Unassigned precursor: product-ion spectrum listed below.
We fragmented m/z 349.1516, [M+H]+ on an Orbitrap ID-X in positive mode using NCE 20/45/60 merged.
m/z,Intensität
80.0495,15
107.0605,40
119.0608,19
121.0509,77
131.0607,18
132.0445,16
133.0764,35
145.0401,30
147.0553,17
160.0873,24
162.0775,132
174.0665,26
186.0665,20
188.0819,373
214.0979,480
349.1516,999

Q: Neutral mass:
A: 348.1447
Q: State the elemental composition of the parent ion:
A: C17H17N8O+
Q: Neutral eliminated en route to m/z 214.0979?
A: C5H5N5
Q: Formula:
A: C17H16N8O
Q: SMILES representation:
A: c1coc(-c2ccc(N3CCN(c4ccc5nncn5n4)CC3)nn2)c1
